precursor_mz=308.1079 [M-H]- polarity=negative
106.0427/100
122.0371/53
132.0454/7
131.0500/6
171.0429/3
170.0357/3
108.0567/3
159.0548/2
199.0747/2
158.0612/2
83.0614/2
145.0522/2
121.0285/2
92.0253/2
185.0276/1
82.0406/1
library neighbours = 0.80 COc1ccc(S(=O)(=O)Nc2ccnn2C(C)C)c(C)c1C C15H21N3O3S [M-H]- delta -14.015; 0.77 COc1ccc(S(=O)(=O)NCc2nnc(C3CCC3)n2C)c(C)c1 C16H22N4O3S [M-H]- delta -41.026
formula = C14H19N3O3S
precursor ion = C14H18N3O3S-
fragments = 106.0427 C5H4N3-
name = 4-methoxy-3-methyl-N-[1-(propan-2-yl)-1H-pyrazol-5-yl]benzene-1-sulfonamide
smiles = COc1ccc(S(=O)(=O)Nc2ccnn2C(C)C)cc1C
instrument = Bruker timsTOF Pro 2
collision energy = 60 eV
ccs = 174.1
